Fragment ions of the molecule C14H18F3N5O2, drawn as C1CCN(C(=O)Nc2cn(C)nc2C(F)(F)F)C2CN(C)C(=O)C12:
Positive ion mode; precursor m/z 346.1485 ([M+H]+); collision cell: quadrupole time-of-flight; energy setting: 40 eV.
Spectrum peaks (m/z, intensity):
m_z: 96.0451 | ab: 0.07
m_z: 96.0819 | ab: 0.16 | label: C6H10N+
m_z: 111.0554 | ab: 0.13 | label: C5H7N2O+
m_z: 124.0767 | ab: 0.19
m_z: 138.0928 | ab: 0.18
m_z: 152.0958 | ab: 0.33
m_z: 153.1033 | ab: 0.36
m_z: 155.1187 | ab: 0.32 | label: C8H15N2O+
m_z: 172.0326 | ab: 1.00
m_z: 181.0979 | ab: 0.09 | label: C9H13N2O2+
m_z: 286.1309 | ab: 0.18 | label: C14H16N5O2+
